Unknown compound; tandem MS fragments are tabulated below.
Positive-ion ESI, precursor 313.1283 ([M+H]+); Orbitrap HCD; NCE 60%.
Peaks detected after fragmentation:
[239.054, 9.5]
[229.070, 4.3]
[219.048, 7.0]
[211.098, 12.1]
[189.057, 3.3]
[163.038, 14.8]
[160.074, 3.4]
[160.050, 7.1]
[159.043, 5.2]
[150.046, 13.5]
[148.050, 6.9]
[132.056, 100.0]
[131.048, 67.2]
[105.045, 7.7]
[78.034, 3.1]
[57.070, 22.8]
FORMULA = C14H15F3N4O
GROUPS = amide; pyridine; trifluoromethyl
SMILES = CC(C)(C)C(NC(=O)c1ccnc2nccnc12)C(F)(F)F
